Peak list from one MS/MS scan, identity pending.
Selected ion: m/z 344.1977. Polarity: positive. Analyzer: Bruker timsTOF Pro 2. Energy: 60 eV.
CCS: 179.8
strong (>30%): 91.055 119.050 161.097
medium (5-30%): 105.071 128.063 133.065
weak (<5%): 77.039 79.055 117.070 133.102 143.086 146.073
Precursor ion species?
[M+H]+
Predicted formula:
C19H25N3O3
Tentative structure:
COC1CC(c2nnc(C)o2)N(Cc2cccc3c2OC(C)(C)C3)C1
